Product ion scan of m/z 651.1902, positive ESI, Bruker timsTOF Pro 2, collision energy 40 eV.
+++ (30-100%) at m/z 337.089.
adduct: [2M+Na]+
formula: C13H13F3N4O2
